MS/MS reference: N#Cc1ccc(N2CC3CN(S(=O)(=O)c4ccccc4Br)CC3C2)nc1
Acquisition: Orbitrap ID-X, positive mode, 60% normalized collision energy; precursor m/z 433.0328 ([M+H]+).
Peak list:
+++ (above 30% of base peak) | 68.0491,82.0647,94.0647,95.0725,119.0851,146.0709,184.0867,196.0867
